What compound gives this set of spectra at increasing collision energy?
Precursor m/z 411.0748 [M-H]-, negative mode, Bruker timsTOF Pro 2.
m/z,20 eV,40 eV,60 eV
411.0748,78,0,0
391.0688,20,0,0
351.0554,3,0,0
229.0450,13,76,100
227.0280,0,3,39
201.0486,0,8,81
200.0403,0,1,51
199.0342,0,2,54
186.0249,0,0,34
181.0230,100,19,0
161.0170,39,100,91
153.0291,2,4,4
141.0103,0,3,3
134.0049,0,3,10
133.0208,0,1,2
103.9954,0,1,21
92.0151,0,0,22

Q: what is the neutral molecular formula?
C17H15F3N4O3S
What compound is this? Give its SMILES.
Cc1nc(-c2ccco2)nc2sc(C(=O)NCC(=O)NCC(F)(F)F)c(C)c12
